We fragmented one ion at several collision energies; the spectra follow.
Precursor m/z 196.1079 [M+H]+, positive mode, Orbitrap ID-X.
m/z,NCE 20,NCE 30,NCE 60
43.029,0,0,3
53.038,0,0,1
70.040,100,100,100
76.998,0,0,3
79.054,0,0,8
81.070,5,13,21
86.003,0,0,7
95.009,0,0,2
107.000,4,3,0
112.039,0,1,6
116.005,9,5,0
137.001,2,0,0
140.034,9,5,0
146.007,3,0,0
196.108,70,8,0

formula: C9H13N3O2
smiles: O=C(O)C1CCCCC1n1cncn1
